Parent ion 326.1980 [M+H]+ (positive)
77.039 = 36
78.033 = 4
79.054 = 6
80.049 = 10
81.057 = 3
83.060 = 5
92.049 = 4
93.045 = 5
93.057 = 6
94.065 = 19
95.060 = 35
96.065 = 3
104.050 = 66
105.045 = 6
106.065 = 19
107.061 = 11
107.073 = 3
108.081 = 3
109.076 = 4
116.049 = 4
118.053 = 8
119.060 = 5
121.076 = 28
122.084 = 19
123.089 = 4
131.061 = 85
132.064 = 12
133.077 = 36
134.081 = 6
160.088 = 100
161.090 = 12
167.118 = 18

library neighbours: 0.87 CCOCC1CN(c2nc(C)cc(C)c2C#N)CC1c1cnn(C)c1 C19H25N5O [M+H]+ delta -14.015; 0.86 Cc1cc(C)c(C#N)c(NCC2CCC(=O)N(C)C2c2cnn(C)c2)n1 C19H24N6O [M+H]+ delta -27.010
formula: C18H23N5O
precursor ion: C18H24N5O+
smiles: c1(C)cc(C)c(C#N)c(NCC2CCCOC2c2ccnn2C)n1
name: 4,6-dimethyl-2-({[(2R,3S)-2-(1-methyl-1H-pyrazol-5-yl)oxan-3-yl]methyl}amino)pyridine-3-carbonitrile
instrument: Bruker timsTOF Pro 2
collision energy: 60 eV
ccs: 174.9
